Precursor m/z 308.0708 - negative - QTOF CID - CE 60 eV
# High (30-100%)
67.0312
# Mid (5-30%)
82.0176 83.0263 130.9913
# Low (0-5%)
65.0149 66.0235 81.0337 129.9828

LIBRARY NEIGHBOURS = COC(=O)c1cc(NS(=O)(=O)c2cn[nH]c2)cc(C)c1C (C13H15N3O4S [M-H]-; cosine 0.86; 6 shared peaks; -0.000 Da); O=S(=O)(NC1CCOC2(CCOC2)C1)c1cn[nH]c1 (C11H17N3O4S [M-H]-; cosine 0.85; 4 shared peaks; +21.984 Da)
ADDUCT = [M-H]-
FORMULA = C13H15N3O4S
SMILES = CC(C)(C(=O)O)c1ccc(NS(=O)(=O)c2cnc[nH]2)cc1
